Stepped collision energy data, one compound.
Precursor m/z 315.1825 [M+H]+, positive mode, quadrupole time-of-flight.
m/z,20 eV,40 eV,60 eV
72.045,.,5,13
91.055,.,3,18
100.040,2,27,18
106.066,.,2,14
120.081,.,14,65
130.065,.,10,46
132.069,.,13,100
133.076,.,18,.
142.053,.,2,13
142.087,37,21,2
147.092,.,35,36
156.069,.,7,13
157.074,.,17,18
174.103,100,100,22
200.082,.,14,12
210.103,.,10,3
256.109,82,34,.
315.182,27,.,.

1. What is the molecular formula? C17H22N4O2
2. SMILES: CCCNC(=O)CCC(=O)Nc1ccnn1-c1ccccc1C
